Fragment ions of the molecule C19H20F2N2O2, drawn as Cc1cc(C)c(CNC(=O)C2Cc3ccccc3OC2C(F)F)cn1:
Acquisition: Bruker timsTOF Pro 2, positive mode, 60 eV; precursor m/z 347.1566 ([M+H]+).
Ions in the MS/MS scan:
77.0396,8 91.0552,7 92.0504,4 93.0708,4 103.0554,3 104.0509,3 105.0578,6 [C7H7N+] 108.0813,3 [C7H10N+] 118.0660,2 120.0816,100
CCS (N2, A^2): 177.9
